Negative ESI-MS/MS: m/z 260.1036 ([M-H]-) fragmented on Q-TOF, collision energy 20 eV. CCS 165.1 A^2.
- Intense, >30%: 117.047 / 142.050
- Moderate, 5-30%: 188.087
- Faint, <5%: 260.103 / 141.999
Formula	C13H15N3O3
Fragments	117.047 C7H5N2-
Smiles	OC(=O)CCNC(=O)CCn1cnc2ccccc21
